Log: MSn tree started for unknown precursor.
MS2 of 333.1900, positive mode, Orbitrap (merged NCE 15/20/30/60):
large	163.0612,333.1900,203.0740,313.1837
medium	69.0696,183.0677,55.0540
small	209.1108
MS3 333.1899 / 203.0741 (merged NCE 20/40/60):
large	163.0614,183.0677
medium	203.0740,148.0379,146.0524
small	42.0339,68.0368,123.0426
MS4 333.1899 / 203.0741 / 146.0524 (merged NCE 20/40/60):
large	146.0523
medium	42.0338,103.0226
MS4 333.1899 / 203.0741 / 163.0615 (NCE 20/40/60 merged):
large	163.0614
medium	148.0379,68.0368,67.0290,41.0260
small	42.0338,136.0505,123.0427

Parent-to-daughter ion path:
C15H24F3N4O+, minus C8H15F gives C7H9F2N4O+, minus C2H3NO gives C5H6F2N3+
C15H24F3N4O+, minus C8H15F gives C7H9F2N4O+, minus F2H2 gives C7H7N4O+
{"adduct": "[M+H]+", "formula": "C15H23F3N4O", "smiles": "CC(C1CCCCC1)N(C)C(=O)Nc1cn(C)nc1C(F)(F)F"}
